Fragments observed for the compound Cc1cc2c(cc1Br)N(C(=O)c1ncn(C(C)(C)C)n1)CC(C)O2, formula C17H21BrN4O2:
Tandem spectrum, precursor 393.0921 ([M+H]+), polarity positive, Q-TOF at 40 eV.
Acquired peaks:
# Product m/z;height
96.0197;21
134.0604;7
162.0918;69
189.0789;15
211.9707;9
240.0018;11
241.0101;33
242.0176;39
257.1039;42
258.1112;100
267.9974;10
337.0306;12
CCS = 182.9
